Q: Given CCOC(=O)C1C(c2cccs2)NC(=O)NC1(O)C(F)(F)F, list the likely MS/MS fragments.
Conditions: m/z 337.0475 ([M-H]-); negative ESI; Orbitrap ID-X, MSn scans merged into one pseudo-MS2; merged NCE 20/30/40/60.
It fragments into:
mass=177.024, height=1.00; mass=151.008, height=0.73; mass=108.022, height=0.48
mass=117.021, height=0.38; mass=112.001, height=0.17; mass=68.996, height=0.16
mass=92.025, height=0.16; mass=41.998, height=0.15; mass=183.027, height=0.15
mass=113.024, height=0.12; mass=123.044, height=0.12
